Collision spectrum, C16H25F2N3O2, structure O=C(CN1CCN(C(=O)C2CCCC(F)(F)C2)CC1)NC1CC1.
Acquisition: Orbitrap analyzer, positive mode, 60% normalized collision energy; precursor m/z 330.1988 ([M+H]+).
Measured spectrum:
#m/z	intensità	assegnazione
56.0496	12	C3H6N+
58.0653	9	C3H8N+
70.0653	18	C4H8N+
79.0544	21	C6H7+
86.0966	7	C5H12N+
99.0607	91	C6H8F+
99.0920	100	C5H11N2+
170.0987	5
